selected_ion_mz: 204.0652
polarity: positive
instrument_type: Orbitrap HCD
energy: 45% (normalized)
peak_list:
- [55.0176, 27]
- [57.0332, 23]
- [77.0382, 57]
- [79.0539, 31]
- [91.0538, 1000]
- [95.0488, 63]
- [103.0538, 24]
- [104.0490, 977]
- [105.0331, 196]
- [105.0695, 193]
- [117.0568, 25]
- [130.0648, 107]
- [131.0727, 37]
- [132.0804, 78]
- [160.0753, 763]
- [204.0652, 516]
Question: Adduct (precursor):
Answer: [M+H]+
Question: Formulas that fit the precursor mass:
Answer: C11H9NO3 (-1.6 ppm), C6H10ClN5O (+2.6 ppm), C5H10N5O2P (+3.5 ppm), C6H9F4NO2 (+4.8 ppm); 5 CHNOPSFCl formulas within 5 ppm
Question: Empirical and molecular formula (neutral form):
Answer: C11H9NO3
Question: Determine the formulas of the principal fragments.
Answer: 160.0753 C10H10NO+, 132.0804 C9H10N+, 131.0727 C9H9N+, 130.0648 C9H8N+, 77.0382 C6H5+
Question: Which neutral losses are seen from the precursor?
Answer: CO2 (carbon dioxide) to 160.0753
Question: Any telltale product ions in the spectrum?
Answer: 77.0382 = phenyl
Question: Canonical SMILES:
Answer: Cc1nc(-c2ccccc2)oc1C(=O)O
